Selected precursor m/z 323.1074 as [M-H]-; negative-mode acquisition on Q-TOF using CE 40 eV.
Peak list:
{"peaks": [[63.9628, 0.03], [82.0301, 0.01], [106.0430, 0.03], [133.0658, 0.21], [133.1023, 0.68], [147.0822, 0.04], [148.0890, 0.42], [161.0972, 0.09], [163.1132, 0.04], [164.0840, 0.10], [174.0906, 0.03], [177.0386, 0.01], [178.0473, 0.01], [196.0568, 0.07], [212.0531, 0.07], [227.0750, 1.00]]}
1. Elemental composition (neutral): C15H20N2O4S
2. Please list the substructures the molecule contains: methoxy; aniline nitrogen; sulfonamide; benzene ring
3. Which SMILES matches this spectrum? COc1cc(C(C)C)c(S(=O)(=O)Nc2nocc2C)cc1C
